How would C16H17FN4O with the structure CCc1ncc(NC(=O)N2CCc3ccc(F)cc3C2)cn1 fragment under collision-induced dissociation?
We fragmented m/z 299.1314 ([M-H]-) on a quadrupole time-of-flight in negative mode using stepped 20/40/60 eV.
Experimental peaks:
(107.050 29.8) (122.073 100.0)[C6H8N3-] (126.036 3.3) (128.050 3.5)[C9H6N-] (134.040 2.1)[C8H5FN-] (146.041 6.7)[C9H5FN-]
(148.054 17.7)[C9H7FN-] (299.132 58.0)[C16H16FN4O-]
